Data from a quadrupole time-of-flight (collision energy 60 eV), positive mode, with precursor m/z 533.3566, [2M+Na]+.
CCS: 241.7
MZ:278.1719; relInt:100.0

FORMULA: C14H25NO3
FRAGMENTS: 278.1719 C14H25NNaO3+
